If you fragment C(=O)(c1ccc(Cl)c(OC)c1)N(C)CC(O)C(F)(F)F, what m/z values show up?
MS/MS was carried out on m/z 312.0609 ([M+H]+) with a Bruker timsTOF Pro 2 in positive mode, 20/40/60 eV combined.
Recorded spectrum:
ProductMz	I(rel) [%]
77.039	23
111.000	19
125.987	22
141.011	26
169.006	100
312.061	44
